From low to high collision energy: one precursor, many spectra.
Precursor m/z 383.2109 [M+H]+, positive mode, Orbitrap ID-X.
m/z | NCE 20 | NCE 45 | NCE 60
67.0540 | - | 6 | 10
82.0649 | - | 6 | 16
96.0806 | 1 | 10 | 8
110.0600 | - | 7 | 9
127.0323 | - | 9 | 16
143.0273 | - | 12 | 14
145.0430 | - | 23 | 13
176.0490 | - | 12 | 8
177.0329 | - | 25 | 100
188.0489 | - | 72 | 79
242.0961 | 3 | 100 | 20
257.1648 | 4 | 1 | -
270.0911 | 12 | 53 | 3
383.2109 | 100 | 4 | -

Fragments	270.0911 C11H16N3O3S+; 242.0961 C10H16N3O2S+; 188.0489 C6H10N3O2S+; 176.0490 C5H10N3O2S+; 145.0430 C5H9N2OS+; 143.0273 C5H7N2OS+; 82.0649 C5H8N+; 67.0540 C5H7+
Formula	C18H30N4O3S
Smiles	CCn1cnc(S(=O)(=O)N2CCC(C(=O)NC3CCCCCC3)CC2)c1
